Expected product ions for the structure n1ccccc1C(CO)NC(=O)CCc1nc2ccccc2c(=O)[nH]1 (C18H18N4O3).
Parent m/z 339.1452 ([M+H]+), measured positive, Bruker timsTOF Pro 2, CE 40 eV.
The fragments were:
- strong (>30%): 173.0714 [C10H9N2O+] 201.0663 [C11H9N2O2+]
- medium (5-30%): 121.0762 [C7H9N2+] 122.0605 [C7H8NO+] 131.0606 [C8H7N2+] 94.0659 [C6H8N+] 139.0869 [C7H11N2O+] 93.0576 [C6H7N+]
- weak (<5%): 132.0450 [C8H6NO+] 183.0559 [C11H7N2O+] 185.0719 [C11H9N2O+] 104.0500 [C7H6N+]
CCS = 177.2
